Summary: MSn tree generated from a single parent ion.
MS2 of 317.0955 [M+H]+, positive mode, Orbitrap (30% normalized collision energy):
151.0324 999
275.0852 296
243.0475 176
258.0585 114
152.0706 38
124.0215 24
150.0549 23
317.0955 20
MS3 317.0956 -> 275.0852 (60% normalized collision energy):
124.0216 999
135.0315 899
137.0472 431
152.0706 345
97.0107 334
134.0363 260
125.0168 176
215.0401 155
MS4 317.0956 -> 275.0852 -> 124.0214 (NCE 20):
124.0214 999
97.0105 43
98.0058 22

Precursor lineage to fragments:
C16H17N2O3S+ -(C2H2O)-> C14H15N2O2S+ -(C8H9NO2)-> C6H6NS+
Neutral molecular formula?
C16H16N2O3S
SMILES:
COc1ccc(C2CC(c3ccsc3)=NN2C(C)=O)cc1O
